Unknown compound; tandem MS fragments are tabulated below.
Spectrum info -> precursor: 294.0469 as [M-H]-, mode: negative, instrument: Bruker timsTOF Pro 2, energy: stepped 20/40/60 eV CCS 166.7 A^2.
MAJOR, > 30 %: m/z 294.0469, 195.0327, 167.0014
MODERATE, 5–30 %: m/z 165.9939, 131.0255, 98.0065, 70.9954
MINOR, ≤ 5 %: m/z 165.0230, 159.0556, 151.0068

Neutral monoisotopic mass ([M-H]-): 294.0469 + 1.0073 = 295.0542 Da
Taking C13H14ClN3OS from the 54 candidates at 10 ppm (-1.5 ppm error, RDBE 8).
Given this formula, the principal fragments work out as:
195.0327 C9H8ClN2O-, loss of C4H5NS
167.0014 C7H4ClN2O-, loss of C6H9NS
165.9939 C7H3ClN2O-, loss of C6H10NS
151.0068 C7H4ClN2-, loss of C6H9NOS
131.0255 C7H3N2O-, loss of C6H10ClNS
98.0065 C4H4NS-, loss of C9H9ClN2O
Interpreted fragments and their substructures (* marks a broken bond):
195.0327 *C(=O)Nc1cc(Cl)ccc1NCC
167.0014 *Nc1ccc(Cl)cc1NC(*)=O
165.9939 *Nc1ccc(Cl)cc1NC(*)=O
151.0068 *CNc1ccc(Cl)cc1N*
Top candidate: N-[5-chloro-2-(ethylamino)phenyl]-4-methyl-1,3-thiazole-5-carboxamide, C13H14ClN3OS, SMILES CCNc1ccc(Cl)cc1NC(=O)c1scnc1C
